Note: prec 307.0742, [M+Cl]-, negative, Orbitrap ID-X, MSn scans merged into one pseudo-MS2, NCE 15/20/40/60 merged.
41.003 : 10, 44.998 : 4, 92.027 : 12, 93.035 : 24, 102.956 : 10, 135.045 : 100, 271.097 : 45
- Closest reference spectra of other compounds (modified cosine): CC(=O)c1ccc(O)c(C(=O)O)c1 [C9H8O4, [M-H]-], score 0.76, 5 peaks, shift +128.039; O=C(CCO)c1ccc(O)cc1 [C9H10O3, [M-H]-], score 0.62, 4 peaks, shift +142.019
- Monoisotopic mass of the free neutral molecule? 272.1049
- Write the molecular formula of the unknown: C16H16O4
- What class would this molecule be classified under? Linear 1,3-diarylpropanoids
- Metabolite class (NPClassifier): Shikimates and Phenylpropanoids / Flavonoids / Chalcones
- Functional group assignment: ketone, phenol, methoxy, benzene ring
- Write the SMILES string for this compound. COc1cc(O)ccc1CCC(=O)c1ccc(O)cc1
- Compound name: Loureirin C
- What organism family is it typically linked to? Asparagaceae
